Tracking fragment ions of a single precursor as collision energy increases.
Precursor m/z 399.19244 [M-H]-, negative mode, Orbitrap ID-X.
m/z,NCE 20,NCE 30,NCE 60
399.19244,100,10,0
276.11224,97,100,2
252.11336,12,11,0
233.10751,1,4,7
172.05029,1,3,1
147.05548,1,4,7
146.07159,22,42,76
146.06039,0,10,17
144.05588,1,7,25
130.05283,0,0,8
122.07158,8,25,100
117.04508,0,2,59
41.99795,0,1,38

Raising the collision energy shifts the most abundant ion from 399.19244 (C23H23N6O-) to 122.07158 (C6H8N3-).
{"formula": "C23H24N6O", "smiles": "Cc1cc(C)nc(NC(Cc2ccccc2)C(=O)NCc2nc3ccccc3[nH]2)n1"}
